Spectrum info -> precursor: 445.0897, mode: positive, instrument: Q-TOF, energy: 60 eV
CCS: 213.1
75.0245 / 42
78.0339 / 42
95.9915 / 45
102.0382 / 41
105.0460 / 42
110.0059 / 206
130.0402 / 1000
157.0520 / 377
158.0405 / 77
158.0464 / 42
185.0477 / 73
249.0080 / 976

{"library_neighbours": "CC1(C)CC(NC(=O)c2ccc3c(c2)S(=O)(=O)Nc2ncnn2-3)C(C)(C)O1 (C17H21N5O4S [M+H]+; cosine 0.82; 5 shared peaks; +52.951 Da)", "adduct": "[M+H]+", "formula": "C16H15F3N6O4S", "smiles": "CN(C(=O)c1ccc2c(c1)S(=O)(=O)Nc1ncnn1-2)C1CCN(CC(F)(F)F)C1=O"}
